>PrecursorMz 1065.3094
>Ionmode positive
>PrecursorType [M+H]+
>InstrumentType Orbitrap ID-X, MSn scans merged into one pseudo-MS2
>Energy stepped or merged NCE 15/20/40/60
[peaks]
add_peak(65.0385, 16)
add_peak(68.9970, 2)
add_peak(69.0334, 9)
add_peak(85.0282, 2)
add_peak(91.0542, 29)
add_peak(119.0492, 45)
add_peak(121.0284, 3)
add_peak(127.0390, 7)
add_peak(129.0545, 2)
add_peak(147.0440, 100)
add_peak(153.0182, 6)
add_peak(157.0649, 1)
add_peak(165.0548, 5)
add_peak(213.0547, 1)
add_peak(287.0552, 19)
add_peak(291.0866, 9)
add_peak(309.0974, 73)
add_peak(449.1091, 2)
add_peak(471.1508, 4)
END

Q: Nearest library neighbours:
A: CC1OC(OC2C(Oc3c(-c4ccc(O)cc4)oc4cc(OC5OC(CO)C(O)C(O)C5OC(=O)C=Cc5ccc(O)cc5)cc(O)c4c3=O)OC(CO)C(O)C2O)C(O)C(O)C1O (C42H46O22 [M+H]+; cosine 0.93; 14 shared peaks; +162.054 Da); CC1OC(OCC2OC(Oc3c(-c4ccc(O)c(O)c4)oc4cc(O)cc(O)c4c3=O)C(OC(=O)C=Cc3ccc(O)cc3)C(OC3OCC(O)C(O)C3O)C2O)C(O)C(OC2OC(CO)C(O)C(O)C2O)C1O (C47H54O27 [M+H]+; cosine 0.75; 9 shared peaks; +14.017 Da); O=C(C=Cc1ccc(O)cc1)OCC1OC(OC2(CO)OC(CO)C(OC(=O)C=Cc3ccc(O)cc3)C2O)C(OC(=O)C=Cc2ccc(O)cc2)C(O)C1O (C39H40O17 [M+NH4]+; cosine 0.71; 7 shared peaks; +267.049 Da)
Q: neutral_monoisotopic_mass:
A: 1064.3009
Q: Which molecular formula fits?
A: C48H56O27
Q: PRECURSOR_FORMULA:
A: C48H57O27+
Q: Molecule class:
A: Phenylpropanoids and polyketides > Flavonoids > Flavonoid glycosides
Q: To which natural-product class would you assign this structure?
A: Shikimates and Phenylpropanoids > Flavonoids
Q: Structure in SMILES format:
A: CC1OC(OC2C(Oc3c(-c4ccc(O)cc4)oc4cc(OC5OC(CO)C(O)C(OC6OC(CO)C(O)C(O)C6O)C5OC(=O)C=Cc5ccc(O)cc5)cc(O)c4c3=O)OC(CO)C(O)C2O)C(O)C(O)C1O
Q: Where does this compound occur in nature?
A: Allium ursinum
